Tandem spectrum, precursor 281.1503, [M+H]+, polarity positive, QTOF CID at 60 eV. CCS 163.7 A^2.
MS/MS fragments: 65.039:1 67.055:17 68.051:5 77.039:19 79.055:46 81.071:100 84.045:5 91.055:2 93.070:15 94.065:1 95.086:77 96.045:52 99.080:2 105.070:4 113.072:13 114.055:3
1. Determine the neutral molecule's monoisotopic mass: 280.1423
2. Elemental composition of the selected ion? C14H21N2O4+
3. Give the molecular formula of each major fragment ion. 96.045 C5H6NO+; 95.086 C7H11+; 81.071 C6H9+; 79.055 C6H7+; 77.039 C6H5+
4. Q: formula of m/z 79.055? C6H7+
5. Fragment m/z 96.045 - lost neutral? C9H15NO3
6. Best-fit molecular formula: C14H20N2O4
7. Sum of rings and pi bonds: 6
8. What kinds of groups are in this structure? carboxylic acid; amide
9. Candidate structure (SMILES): Cc1conc1CNC(=O)CC1CCC(C(=O)O)CC1
